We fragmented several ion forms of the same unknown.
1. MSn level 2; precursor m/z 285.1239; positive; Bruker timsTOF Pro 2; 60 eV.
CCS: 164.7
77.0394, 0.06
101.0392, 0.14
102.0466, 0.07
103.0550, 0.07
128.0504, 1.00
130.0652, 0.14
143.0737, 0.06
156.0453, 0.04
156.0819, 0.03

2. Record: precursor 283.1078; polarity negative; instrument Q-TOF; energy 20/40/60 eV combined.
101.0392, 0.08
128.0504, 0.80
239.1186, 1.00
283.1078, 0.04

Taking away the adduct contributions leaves 284.1166 from 285.1239 as [M+H]+, 284.1151 from 283.1078 as [M-H]-.
{"formula": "C16H16N2O3", "fragments": "from the [M+H]+ precursor, 156.0453 C10H6NO+; 130.0652 C9H8N+; 128.0504 C9H6N+; 77.0394 C6H5+", "smiles": "O=C(O)CC1CCCN1C(=O)c1cncc2ccccc12", "name": "2-[1-(isoquinoline-4-carbonyl)pyrrolidin-2-yl]acetic acid"}
